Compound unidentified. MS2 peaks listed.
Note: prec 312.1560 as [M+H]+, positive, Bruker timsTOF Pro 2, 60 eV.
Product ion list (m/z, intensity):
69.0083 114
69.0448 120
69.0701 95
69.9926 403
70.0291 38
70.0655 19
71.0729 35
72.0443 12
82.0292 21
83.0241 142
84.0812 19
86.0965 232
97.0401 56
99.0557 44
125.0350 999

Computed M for [M+H]+: 312.1560 - 1.0073 = 311.1487
A 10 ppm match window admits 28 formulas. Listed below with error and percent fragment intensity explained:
C14H21N3O5 +1.9 ppm, 100%
C12H18FN7O2 -6.0 ppm, 100%
C13H22N5O2P -7.7 ppm, 100%
Fragment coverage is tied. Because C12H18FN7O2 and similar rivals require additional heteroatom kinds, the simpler C14H21N3O5 is chosen (+1.9 ppm; RDBE 6).
Peak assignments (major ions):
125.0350 C5H5N2O2+, loss of C9H17NO3
99.0557 C4H7N2O+, loss of C10H15NO4
97.0401 C4H5N2O+, loss of C10H17NO4
86.0965 C5H12N+, loss of C9H10N2O5
83.0241 C3H3N2O+, loss of C11H19NO4
69.9926 C2NO2+, loss of C12H22N2O3
69.0701 C5H9+, loss of C9H13N3O5
69.0448 C3H5N2+, loss of C11H17NO5
69.0083 C2HN2O+, loss of C12H21NO4
For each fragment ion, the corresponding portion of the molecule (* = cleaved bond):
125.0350 *C(=O)Nc1cc(C)on1
99.0557 *Nc1cc(C)on1
97.0401 *Nc1cc(C)on1
86.0965 *NC(*)(C)C(C)C
Record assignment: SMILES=c1c(NC(=O)C(=O)NC(C)(C(=O)OCC)C(C)C)noc1C; formula=C14H21N3O5
